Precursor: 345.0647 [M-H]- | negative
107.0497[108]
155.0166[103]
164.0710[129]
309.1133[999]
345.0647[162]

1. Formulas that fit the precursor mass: C17H15ClN2O4 (-0.2 ppm), C21H9F3N2 (+0.6 ppm), C11H16F2O10 (+2.4 ppm), C10H21Cl2N4O3P (-2.5 ppm), C14H16ClFN2O5 (-3.5 ppm); 55 CHNOPSFCl formulas within 5 ppm
2. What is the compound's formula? C17H15ClN2O4
3. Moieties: amide, benzene ring, aryl chloride
4. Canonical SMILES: Cc1ccc(OCC(=O)NN=Cc2cc3c(cc2Cl)OCO3)cc1
5. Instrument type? Orbitrap ID-X
6. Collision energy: 20% (normalized)
